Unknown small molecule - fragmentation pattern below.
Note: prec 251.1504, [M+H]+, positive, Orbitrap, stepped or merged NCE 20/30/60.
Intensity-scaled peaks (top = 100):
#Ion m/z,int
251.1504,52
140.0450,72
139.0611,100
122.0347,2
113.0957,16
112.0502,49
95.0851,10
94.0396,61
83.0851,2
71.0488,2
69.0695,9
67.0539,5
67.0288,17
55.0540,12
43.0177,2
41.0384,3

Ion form [M+H]+; neutral M computed as 251.1504 - 1.0073 = 250.1431.
Accurate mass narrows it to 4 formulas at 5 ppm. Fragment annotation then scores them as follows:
C12H18N4O2 +0.6 ppm, 100%
C12H26OS2 +2.5 ppm, 13%
C9H19FN4O3 -4.0 ppm, 17%
C7H19ClN8 +4.0 ppm, 12%
Fragment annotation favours C12H18N4O2, with a +0.6 ppm error and RDBE of 6.
Explained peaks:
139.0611 C5H7N4O+, loss of C7H12O
113.0957 C7H13O+, loss of C5H6N4O
95.0851 C7H11+, loss of C5H8N4O2
94.0396 C4H4N3+, loss of C8H15NO2
69.0695 C5H9+, loss of C7H10N4O2
67.0539 C5H7+, loss of C7H12N4O2
55.0540 C4H7+, loss of C8H12N4O2
These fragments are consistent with 3-amino-N-(4-ethyloxan-4-yl)pyrazine-2-carboxamide, C12H18N4O2 (CCC1(NC(=O)c2nccnc2N)CCOCC1).
